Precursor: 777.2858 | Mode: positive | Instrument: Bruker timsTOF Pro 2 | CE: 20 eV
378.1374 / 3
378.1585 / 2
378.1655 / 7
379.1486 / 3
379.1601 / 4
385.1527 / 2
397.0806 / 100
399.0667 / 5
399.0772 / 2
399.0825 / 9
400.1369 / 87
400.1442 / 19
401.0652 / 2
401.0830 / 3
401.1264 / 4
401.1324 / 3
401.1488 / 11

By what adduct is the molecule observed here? [2M+Na]+
Determine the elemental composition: C20H19N5O3
